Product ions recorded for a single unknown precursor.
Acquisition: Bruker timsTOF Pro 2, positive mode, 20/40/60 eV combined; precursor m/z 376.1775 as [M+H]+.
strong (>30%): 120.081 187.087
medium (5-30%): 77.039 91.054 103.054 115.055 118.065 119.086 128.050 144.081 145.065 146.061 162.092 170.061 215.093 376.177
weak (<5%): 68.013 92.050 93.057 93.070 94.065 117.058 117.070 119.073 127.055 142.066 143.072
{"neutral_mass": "375.1695", "diagnostic_ions": "91.054 = benzyl/tropylium", "formula": "C21H21N5O2", "smiles": "CC(NC(=O)c1ccc2c(c1)CCC2)c1ccc(-n2cc(C(N)=O)nn2)cc1", "name": "1-(4-{1-[(2,3-dihydro-1H-inden-5-yl)formamido]ethyl}phenyl)-1H-1,2,3-triazole-4-carboxamide"}
